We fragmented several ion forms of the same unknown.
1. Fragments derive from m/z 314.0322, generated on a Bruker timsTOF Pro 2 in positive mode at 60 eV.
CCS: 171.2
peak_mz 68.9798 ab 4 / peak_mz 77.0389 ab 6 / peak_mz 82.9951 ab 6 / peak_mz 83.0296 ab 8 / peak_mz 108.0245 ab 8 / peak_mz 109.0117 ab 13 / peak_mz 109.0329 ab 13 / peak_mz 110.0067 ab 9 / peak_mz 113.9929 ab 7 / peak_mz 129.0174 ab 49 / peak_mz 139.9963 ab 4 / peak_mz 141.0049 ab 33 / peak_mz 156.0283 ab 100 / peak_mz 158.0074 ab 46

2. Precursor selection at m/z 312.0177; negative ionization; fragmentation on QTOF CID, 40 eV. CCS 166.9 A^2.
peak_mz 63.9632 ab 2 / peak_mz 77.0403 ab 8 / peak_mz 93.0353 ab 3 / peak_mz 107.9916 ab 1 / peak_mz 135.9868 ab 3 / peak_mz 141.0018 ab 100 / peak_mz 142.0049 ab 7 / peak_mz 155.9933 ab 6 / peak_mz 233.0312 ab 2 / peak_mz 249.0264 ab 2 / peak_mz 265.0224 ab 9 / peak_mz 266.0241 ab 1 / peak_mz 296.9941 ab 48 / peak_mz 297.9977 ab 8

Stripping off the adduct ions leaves 313.0249 from 314.0322 as [M+H]+; 313.0250 from 312.0177 as [M-H]-.
FORMULA: C13H12FNO3S2
FRAGMENTS: from the [M-H]- precursor, 296.9941 C12H8FNO3S2-; 155.9933 C6H3FNOS-; 141.0018 C6H5O2S-; 135.9868 C6H2NOS-
SMILES: CS(=O)c1ccc(NS(=O)(=O)c2ccccc2)cc1F
